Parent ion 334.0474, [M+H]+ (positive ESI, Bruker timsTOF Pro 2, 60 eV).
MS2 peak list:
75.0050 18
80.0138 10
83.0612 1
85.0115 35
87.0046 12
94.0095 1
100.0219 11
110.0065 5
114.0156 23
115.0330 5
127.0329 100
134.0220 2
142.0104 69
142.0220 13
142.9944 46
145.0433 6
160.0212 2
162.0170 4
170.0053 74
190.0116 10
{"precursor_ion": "C12H11F3N3O3S+", "formula": "C12H10F3N3O3S", "groups": "amide, alcohol, pyridine, thiazole, trifluoromethyl", "smiles": "O=C(Nc1nc(CCO)cs1)c1c[nH]c(=O)c(C(F)(F)F)c1", "name": "N-[4-(2-hydroxyethyl)-1,3-thiazol-2-yl]-6-oxo-5-(trifluoromethyl)-1,6-dihydropyridine-3-carboxamide"}
